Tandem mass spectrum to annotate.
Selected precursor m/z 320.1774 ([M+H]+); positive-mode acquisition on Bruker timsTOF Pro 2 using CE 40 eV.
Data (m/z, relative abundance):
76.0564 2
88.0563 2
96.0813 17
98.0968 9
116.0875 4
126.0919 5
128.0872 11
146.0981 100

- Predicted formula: C17H22FN3O2
- Suggested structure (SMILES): Cc1ccccc1Cc1noc(CN2CCCC(F)(CO)C2)n1
